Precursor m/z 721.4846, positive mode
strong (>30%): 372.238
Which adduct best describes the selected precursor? [2M+Na]+. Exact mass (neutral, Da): 349.2478. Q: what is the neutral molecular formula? C18H31N5O2. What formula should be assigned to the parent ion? C36H62N10NaO4+. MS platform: Bruker timsTOF Pro 2. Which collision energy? 20 eV. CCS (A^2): 267.2.
